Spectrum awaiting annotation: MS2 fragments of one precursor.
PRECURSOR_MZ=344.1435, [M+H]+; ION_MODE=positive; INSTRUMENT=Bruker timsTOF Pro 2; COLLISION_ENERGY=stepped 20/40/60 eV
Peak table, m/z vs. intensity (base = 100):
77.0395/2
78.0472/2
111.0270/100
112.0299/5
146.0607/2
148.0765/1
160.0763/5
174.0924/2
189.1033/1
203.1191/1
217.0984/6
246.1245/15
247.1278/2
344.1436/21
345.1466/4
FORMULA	C18H21N3O2S
SMILES	s1cc(C)cc1CNC(=O)N1CC2CC(C1)c1cccc(=O)n1C2
